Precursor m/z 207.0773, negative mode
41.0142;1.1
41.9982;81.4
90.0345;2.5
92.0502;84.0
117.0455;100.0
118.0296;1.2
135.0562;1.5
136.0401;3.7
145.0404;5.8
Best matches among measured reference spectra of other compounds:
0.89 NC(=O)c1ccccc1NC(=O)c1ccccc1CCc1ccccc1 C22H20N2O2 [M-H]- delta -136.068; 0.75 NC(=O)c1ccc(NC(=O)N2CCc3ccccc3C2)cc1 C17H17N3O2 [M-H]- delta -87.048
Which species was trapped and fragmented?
[M-H]-
What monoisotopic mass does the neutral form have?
208.0848
Formula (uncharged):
C10H12N2O3
Formula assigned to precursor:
C10H11N2O3-
Interpreted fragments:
145.0404 C8H5N2O-, 117.0455 C7H5N2-, 92.0502 C6H6N-, 41.9982 CNO-
Ontology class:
Benzoic acids and derivatives
Substructure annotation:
carboxylic acid, amide, aniline nitrogen, benzene ring
Structure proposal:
CC(NC(=O)c1ccccc1N)C(=O)O
Exam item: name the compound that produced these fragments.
Anthraniloylalanin
MS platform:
Orbitrap ID-X
CE:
NCE 60%
